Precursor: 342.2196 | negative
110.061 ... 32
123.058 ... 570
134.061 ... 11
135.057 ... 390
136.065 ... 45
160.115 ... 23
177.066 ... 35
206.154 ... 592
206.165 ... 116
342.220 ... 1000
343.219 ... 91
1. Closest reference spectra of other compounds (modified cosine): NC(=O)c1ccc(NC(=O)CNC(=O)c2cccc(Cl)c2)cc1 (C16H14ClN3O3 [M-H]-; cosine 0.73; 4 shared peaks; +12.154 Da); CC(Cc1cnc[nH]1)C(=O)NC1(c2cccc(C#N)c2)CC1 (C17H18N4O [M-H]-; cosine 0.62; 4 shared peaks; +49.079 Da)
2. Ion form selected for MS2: [M-H]-
3. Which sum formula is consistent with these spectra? C20H29N3O2
4. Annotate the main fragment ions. 206.154 C13H20NO-, 135.057 C7H7N2O-, 123.058 C6H7N2O-
5. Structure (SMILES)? Cc1nc(=O)[nH]c(C)c1CCC(=O)NCC1C2CC3CC(C2)CC1C3
6. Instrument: Bruker timsTOF Pro 2
7. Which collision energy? 40 eV
8. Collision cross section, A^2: 185.0
